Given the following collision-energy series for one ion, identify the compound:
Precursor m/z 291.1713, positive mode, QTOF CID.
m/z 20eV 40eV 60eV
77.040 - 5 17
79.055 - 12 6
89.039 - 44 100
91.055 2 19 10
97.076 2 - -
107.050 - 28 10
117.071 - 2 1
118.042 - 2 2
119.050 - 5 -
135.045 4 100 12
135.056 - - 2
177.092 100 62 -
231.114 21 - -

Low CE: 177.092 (C11H13O2+) most intense. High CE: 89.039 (C7H5+) most intense.
Adduct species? [M+H]+
Fragmentation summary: 231.114 C13H15N2O2+, 177.092 C11H13O2+, 135.045 C8H7O2+, 107.050 C7H7O+, 91.055 C7H7+, 89.039 C7H5+, 79.055 C6H7+, 77.040 C6H5+
State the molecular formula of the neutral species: C16H22N2O3
What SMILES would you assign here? CC(C)OCc1ccc(C(=O)N2CCNC(=O)CC2)cc1
